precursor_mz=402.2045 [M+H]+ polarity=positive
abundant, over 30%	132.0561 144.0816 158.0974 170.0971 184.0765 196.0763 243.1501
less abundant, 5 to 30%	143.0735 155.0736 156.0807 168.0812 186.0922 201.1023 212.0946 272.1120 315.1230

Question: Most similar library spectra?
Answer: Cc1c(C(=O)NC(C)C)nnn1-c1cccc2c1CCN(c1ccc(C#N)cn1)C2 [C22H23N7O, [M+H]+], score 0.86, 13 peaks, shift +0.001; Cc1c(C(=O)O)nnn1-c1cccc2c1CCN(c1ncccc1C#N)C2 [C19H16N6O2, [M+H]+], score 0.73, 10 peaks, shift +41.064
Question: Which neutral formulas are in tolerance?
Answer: C22H23N7O (+2.0 ppm), C20H28N5O2P (-2.1 ppm), C24H29F2NS (-4.1 ppm), C12H26F3N9OS (+9.7 ppm); 80 CHNOPSFCl formulas within 10 ppm
Question: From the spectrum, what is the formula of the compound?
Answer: C22H23N7O
Question: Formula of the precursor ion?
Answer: C22H24N7O+
Question: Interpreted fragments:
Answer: 132.0561 C7H6N3+
Question: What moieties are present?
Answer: amide, nitrile, benzene ring, pyridine
Question: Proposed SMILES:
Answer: CCCNC(=O)c1nnn(-c2cccc3c2CCN(c2ncccc2C#N)C3)c1C
Question: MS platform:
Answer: Bruker timsTOF Pro 2
Question: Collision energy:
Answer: 40 eV
Question: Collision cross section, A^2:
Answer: 201.8
